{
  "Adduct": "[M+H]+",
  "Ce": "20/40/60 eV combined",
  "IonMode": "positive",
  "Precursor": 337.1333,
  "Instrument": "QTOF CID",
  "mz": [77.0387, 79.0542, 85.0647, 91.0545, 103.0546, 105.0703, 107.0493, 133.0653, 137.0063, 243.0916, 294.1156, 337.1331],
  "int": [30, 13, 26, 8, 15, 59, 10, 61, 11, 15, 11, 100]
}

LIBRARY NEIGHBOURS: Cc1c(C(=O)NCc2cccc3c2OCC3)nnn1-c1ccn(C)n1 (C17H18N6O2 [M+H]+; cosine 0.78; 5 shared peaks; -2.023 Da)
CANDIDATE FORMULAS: C15H20N4O3S (+1.2 ppm), C14H25ClN2O3S (-4.2 ppm), C8H23ClFN6O3P (+5.5 ppm), C12H24N4O3S2 (-8.8 ppm); 64 CHNOPSFCl formulas within 10 ppm
FORMULA: C15H20N4O3S
PRECURSOR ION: C15H21N4O3S+
FRAGMENTS: 133.0653 C9H9O+; 105.0703 C8H9+; 77.0387 C6H5+
SMILES: OC(COc1ccccc1)CSc1nnnn1CC1CCCO1
